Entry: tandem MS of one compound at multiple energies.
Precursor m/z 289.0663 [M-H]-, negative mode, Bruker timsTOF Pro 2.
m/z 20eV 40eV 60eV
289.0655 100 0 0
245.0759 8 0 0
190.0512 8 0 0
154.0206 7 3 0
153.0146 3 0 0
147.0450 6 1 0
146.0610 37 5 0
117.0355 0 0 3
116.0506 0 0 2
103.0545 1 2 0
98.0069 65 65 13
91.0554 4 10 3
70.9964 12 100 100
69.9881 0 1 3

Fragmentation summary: 146.0610 C9H8NO-, 98.0069 C4H4NS-
Suggest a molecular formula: C14H14N2O3S
Top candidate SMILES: Cc1ncsc1C(=O)NC(Cc1ccccc1)C(=O)O
